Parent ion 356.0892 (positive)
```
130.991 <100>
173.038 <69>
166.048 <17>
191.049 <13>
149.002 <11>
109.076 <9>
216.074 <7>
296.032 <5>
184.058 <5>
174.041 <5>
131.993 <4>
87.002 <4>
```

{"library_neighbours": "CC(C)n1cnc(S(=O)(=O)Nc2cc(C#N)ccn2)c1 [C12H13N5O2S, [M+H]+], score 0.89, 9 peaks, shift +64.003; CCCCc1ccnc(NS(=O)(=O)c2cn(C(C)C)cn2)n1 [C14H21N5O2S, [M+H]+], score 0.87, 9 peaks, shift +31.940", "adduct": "[M+H]+", "formula": "C12H16F3N3O4S", "fragments": "296.032 C9H9F3N3O3S+, 184.058 C6H9F3NO2+, 173.038 C6H9N2O2S+, 166.048 C6H7F3NO+, 130.991 C3H3N2O2S+, 109.076 C6H9N2+, 87.002 C2H3N2S+", "smiles": "CC(C)n1cnc(S(=O)(=O)N2CC(C(=O)O)C(C(F)(F)F)C2)c1", "name": "(3S,4S)-1-{[1-(propan-2-yl)-1H-imidazol-4-yl]sulfonyl}-4-(trifluoromethyl)pyrrolidine-3-carboxylic acid", "instrument": "Bruker timsTOF Pro 2", "collision_energy": "40 eV", "ccs": "173.2"}
